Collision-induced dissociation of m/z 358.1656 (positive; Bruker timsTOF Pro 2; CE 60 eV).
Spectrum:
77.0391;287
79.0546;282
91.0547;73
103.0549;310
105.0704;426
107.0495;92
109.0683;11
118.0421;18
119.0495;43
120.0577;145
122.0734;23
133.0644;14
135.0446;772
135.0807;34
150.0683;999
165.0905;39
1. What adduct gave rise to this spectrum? [M+H]+
2. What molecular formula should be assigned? C20H23NO5
3. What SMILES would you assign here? COc1ccc(OC)c(C(C)NC(=O)CCc2ccc(C(=O)O)cc2)c1
